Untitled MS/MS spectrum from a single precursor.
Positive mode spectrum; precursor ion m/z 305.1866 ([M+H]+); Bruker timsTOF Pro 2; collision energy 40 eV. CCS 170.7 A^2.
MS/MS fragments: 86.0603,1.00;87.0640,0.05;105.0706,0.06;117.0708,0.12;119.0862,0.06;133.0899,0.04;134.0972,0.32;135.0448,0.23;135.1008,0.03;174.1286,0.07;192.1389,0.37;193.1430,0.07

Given [M+H]+, one obtains M = 305.1866 - 1.0073 = 304.1793 Da.
Even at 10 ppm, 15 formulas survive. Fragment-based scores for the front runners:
C10H24N8OS -0.2 ppm, 87%
C17H24N2O3 +2.1 ppm, 94%
C15H21FN6 -6.1 ppm, 84%
The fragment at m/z 174.1286 argues against C10H24N8OS, since only C17H24N2O3 gives a fit, namely C12H16N+.
Formula C17H24N2O3 matches the most product ion signal (+2.1 ppm, 7 rings plus double bonds).
Fragment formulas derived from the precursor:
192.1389 C12H18NO+, loss of C5H7NO2
174.1286 C12H16N+, loss of C5H9NO3
135.0448 C8H7O2+, loss of C9H18N2O
134.0972 C9H12N+, loss of C8H13NO3
133.0899 C9H11N+, loss of C8H14NO3
119.0862 C9H11+, loss of C8H14N2O3
117.0708 C9H9+, loss of C8H16N2O3
105.0706 C8H9+, loss of C9H16N2O3
86.0603 C4H8NO+, loss of C13H17NO2
Substructure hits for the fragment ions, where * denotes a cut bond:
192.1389 *N1CC(c2ccccc2C)OCC1C
119.0862 *CC(*)c1ccccc1C
117.0708 *CC(*)c1ccccc1C
105.0706 *C(*)c1ccccc1C
The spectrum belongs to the C17H24N2O3 compound Cc1ccccc1C1CN(C(=O)C2CNCCO2)C(C)CO1.
